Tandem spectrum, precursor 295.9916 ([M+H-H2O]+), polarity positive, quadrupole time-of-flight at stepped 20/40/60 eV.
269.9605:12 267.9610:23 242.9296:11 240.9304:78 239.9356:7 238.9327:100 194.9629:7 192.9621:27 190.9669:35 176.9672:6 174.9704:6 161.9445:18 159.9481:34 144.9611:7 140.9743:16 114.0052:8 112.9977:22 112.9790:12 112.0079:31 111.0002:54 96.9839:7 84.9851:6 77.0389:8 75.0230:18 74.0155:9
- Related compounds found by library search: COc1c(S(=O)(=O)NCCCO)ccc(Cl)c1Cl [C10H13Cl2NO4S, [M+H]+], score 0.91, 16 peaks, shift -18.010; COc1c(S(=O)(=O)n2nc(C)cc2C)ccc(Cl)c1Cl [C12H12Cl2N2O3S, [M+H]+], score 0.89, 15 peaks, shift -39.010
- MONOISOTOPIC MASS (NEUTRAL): 312.9942
- Possible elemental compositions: C11H8ClF4NOS (-0.8 ppm), C12H6F3N3S2 (-2.0 ppm), C10H13Cl2NO4S (+2.1 ppm), C9H7F3NO6P (-4.5 ppm); 73 CHNOPSFCl formulas within 10 ppm
- Elemental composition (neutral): C10H13Cl2NO4S
- Total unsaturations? 4
- Elucidated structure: COc1c(S(=O)(=O)NCC(C)O)ccc(Cl)c1Cl
